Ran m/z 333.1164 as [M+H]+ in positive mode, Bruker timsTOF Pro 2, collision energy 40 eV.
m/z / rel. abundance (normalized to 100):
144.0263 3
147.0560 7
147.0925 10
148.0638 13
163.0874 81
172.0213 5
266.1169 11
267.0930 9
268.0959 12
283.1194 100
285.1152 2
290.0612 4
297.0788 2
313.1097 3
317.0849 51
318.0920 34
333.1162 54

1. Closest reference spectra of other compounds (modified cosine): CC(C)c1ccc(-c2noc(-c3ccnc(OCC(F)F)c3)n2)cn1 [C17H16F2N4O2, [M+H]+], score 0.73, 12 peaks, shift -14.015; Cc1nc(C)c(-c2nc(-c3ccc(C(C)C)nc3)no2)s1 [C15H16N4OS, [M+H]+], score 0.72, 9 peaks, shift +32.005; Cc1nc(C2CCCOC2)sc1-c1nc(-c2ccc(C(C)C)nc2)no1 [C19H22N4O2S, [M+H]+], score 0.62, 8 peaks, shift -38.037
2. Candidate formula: C16H14F2N4O2
3. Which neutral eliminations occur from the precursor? CH3 (a methyl radical) to 318.0920
4. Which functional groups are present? pyridine
5. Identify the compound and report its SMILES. C(C)(C)c1ccc(-c2noc(-c3ccnc(OC(F)F)c3)n2)cn1
6. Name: 5-{5-[2-(difluoromethoxy)pyridin-4-yl]-1,2,4-oxadiazol-3-yl}-2-(propan-2-yl)pyridine
